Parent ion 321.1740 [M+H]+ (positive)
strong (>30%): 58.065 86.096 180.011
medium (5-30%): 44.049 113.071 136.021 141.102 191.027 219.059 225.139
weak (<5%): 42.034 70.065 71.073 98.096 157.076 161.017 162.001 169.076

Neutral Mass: 320.1671
Formula: C16H24N4OS
Precursor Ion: C16H25N4OS+
Smiles: c1ccc2sc(C(=O)NCCCNCCCN(C)C)nc2c1
Instrument: Orbitrap ID-X
Collision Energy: NCE 60%
